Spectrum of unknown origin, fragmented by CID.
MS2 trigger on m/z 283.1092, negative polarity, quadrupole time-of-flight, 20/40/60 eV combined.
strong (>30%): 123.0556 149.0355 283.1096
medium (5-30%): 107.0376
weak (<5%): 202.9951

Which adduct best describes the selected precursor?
[M-H]-
Predicted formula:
C16H16N2O3
Structural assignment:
O=C(NCc1cncc(O)c1)C1OCCc2ccccc21
